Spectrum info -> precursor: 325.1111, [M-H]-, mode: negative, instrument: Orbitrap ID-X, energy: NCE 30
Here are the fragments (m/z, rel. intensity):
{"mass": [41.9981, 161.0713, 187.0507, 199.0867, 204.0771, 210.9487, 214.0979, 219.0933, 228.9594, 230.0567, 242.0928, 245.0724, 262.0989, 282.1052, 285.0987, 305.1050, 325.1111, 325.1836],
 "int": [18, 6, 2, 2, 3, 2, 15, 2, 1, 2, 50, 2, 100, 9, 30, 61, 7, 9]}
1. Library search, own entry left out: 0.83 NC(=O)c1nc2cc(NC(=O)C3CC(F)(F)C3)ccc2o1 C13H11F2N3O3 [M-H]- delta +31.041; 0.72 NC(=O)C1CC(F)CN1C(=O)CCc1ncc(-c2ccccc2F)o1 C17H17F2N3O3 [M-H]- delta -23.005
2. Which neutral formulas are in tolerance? C19H19ClN2O (-0.7 ppm), C16H22O5S (-1.3 ppm), C14H16F2N4O3 (-2.1 ppm), C9H19FN6O4S (+3.4 ppm), C20H14N4O (+5.0 ppm); 27 CHNOPSFCl formulas within 5 ppm
3. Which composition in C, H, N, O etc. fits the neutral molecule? C14H16F2N4O3
4. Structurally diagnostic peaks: 41.9981 = cyanate
5. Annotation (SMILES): O=C1NC(=O)CC(c2ccc(NC(=O)C(N)CC(F)F)cc2)N1
